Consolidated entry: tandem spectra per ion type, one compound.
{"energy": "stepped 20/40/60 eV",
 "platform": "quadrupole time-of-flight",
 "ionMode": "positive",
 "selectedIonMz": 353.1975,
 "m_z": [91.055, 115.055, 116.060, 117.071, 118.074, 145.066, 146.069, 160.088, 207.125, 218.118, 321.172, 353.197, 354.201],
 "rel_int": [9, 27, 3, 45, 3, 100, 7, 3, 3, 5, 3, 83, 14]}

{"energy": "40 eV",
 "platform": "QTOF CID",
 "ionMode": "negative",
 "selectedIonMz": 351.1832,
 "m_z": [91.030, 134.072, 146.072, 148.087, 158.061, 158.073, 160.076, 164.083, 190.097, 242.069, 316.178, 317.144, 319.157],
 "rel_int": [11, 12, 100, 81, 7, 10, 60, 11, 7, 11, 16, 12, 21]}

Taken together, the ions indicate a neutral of 352.1902 from 353.1975 as [M+H]+; 352.1905 from 351.1832 as [M-H]-.
Composition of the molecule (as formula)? C20H24N4O2. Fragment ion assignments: from the [M-H]- precursor, 319.157 C19H19N4O-, 160.076 C10H10NO-, 148.087 C8H10N3-, 146.072 C8H8N3-, 134.072 C7H8N3-. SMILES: COC1CC(c2nc(C3CC3)n[nH]2)N(C(=O)c2cccc3c2CCC3)C1. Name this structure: 3-cyclopropyl-5-[(2S,4R)-1-(2,3-dihydro-1H-indene-4-carbonyl)-4-methoxypyrrolidin-2-yl]-1H-1,2,4-triazole.
